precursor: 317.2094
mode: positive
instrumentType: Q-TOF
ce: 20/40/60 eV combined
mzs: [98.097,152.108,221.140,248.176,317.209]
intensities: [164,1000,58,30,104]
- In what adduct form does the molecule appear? [M+H]+
- Best-fit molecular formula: C16H24N6O
- MS2 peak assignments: 248.176 C14H22N3O+, 221.140 C11H17N4O+, 152.108 C9H14NO+, 98.097 C6H12N+
- What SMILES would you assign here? Cc1cc(C)n(CC2CCCCN2C(=O)CCn2ccnn2)n1
